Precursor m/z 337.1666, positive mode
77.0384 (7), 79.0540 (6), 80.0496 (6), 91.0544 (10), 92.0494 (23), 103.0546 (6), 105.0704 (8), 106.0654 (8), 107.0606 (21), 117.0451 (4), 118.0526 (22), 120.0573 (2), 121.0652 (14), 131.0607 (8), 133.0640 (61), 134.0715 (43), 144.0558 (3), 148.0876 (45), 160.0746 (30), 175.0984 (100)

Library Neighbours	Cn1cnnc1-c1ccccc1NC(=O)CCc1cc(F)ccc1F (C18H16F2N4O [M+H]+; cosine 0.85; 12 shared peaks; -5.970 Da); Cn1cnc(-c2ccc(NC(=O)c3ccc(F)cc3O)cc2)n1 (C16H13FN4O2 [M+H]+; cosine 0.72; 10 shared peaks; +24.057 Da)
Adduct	[M+H]+
Neutral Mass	336.1586
Candidate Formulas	C19H20N4O2 (+2.1 ppm), C18H25ClN2O2 (-3.4 ppm), C9H24N10S2 (-10.0 ppm); 44 CHNOPSFCl formulas within 10 ppm
Formula	C19H20N4O2
Precursor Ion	C19H21N4O2+
Fragments	175.0984 C9H11N4+, 160.0746 C10H10NO+, 133.0640 C9H9O+, 121.0652 C8H9O+, 106.0654 C7H8N+, 105.0704 C8H9+, 92.0494 C6H6N+, 91.0544 C7H7+
Diagnostic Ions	91.0544 = benzyl/tropylium; 77.0384 = phenyl
Groups	amide; methoxy; benzene ring
Smiles	COc1cccc(CCC(=O)Nc2ccccc2-c2nncn2C)c1
Instrument	Bruker timsTOF Pro 2
Collision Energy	60 eV
Ccs	171.7
